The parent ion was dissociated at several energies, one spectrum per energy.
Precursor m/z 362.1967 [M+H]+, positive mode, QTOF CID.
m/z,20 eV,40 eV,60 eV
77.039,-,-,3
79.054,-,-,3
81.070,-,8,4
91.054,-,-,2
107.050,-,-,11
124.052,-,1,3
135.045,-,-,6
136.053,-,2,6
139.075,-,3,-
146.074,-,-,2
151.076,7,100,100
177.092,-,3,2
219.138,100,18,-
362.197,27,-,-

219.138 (C14H19O2+) dominates at low energy and 151.076 (C9H11O2+) at high energy.
FRAGMENTS: 219.138 C14H19O2+, 151.076 C9H11O2+, 107.050 C7H7O+
FORMULA: C20H27NO5
SMILES: C1CCCC(C(=O)N2CCC(C(=O)O)C2)(c2ccc(OC)c(OC)c2)C1
